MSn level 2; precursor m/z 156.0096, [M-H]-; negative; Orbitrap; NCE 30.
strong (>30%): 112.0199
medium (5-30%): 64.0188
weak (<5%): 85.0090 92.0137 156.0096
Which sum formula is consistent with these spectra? C6H4FNO3. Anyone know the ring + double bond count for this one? 5. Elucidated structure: O=C(O)c1cc(F)c[nH]c1=O. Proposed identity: 5-FLUORO-2-HYDROXYNICOTINIC ACID.
